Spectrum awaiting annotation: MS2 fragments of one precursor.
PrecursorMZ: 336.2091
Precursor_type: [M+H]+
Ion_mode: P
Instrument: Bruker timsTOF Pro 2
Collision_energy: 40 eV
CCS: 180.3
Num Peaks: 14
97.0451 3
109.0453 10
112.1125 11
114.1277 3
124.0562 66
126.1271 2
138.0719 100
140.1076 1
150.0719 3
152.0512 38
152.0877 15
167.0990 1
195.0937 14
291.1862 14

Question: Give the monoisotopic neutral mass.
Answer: 335.2009
Question: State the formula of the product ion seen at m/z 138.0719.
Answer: C8H9FN+
Question: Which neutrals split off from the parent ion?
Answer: CH3NO (formamide (or NH3 + CO)) to 291.1862
Question: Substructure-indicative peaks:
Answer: 109.0453 = fluorobenzyl
Question: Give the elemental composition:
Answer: C18H26FN3O2
Question: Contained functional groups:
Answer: amide, tertiary amine, benzene ring, piperidine, aryl fluoride
Question: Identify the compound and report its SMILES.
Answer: CC1CCCC(C)N1C(=O)CN(C)C(C(N)=O)c1cccc(F)c1
